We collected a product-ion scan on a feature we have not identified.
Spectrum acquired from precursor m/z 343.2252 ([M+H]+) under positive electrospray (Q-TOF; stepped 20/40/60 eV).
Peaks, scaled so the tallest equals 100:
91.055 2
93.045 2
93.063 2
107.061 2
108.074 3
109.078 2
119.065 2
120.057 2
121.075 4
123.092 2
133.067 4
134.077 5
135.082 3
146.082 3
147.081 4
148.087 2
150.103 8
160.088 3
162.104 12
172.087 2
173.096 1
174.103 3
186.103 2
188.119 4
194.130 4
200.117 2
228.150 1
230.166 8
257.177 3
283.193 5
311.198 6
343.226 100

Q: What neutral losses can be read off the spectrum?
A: CH4O (methanol) to 311.198
Q: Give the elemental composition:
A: C18H26N6O
Q: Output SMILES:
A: COCc1n[nH]c(C2CN(c3nccnc3C(C)C)CC2C2CC2)n1
